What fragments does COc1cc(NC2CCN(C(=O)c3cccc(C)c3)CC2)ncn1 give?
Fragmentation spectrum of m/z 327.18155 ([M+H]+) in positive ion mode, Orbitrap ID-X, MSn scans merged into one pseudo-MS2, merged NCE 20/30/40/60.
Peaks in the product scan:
abundant: 65.03845 [C5H5+], 91.05403 [C7H7+], 109.06455, 119.04887 [C8H7O+], 327.18116 [C18H23N4O2+]
less abundant: 119.05984 [C7H7N2+], 202.12251 [C13H16NO+]
low abundance: 51.02291 [C4H3+], 63.02283 [C5H3+], 126.06590 [C5H8N3O+], 226.09736, 309.17073 [C18H21N4O+]
